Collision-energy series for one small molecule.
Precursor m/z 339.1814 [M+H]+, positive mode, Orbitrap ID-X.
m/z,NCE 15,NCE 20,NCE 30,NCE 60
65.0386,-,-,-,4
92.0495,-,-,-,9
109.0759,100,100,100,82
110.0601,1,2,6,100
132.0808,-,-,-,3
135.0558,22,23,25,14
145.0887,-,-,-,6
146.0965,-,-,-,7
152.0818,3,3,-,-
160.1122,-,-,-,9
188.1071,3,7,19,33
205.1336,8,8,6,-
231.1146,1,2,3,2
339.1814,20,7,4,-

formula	C19H22N4O2
smiles	Cc1ccc(N2CC(NC(=O)NCc3ccccn3)CC2=O)cc1C
